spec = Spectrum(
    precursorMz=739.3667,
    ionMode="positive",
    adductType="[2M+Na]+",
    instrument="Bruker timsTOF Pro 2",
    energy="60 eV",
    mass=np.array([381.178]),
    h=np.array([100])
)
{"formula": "C20H26N2O4"}
